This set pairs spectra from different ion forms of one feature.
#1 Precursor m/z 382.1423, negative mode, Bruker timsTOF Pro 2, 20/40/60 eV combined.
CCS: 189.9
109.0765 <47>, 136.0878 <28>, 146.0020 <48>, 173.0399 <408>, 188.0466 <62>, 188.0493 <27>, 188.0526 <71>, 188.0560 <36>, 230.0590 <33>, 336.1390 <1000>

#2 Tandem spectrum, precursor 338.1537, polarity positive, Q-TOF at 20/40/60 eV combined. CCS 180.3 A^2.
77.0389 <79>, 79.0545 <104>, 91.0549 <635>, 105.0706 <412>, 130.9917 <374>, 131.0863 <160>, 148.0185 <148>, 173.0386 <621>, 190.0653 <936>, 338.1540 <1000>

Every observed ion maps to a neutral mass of 337.1441 from 382.1423 as [M+HCOO]-; 337.1464 from 338.1537 as [M+H]+.
Question: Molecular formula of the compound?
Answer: C16H23N3O3S
Question: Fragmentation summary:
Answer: from the [M+HCOO]- precursor, 336.1390 C16H22N3O3S-, 230.0590 C8H12N3O3S-, 146.0020 C3H4N3O2S-, 109.0765 C6H9N2-
Question: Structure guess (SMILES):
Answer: c1nc(S(=O)(=O)NC(CO)C(C)c2ccccc2)cn1C(C)C
